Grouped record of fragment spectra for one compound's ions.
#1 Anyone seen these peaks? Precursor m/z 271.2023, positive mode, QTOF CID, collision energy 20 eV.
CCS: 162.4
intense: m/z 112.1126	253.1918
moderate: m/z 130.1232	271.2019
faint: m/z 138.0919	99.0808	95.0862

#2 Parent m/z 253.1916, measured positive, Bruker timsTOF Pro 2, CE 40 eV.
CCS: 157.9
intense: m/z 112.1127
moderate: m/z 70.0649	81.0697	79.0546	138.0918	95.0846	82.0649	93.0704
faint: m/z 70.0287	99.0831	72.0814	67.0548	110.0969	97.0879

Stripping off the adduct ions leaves 270.1950 from 271.2023 as [M+H]+, 270.1949 from 253.1916 as [M+H-H2O]+.
1. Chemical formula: C14H26N2O3
2. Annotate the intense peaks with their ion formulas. from the [M+H]+ precursor, 253.1918 C14H25N2O2+; 130.1232 C7H16NO+; 112.1126 C7H14N+
3. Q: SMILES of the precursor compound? CC(C)(O)CN(C(=O)NC1CCCOCC1)C1CC1
4. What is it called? 3-cyclopropyl-3-(2-hydroxy-2-methylpropyl)-1-(oxepan-4-yl)urea
